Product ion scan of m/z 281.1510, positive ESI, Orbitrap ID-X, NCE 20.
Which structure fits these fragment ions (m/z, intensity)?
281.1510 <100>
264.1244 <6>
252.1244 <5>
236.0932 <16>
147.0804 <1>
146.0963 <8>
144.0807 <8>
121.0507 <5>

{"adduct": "[M+H]+", "formula": "C15H16N6", "fragments": "264.1244 C15H14N5+, 252.1244 C14H14N5+, 236.0932 C13H10N5+, 146.0963 C10H12N+, 144.0807 C10H10N+, 121.0507 C5H5N4+", "rdbe": "11", "smiles": "NCCC1CN(c2ncnc3[nH]ncc23)c2ccccc21"}
